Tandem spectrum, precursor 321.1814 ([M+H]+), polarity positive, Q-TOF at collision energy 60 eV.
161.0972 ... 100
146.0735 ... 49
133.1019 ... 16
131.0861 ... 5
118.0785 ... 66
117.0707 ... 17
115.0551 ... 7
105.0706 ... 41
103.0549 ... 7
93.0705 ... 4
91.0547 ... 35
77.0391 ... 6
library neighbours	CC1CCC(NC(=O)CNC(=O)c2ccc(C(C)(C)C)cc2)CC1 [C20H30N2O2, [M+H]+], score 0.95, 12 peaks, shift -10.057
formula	C17H24N2O4
fragments	161.0972 C11H13O+; 146.0735 C10H10O+; 133.1019 C10H13+; 118.0785 C9H10+; 117.0707 C9H9+
diagnostic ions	77.0391 = phenyl
smiles	CC(=O)OCCNC(=O)CNC(=O)c1ccc(C(C)(C)C)cc1
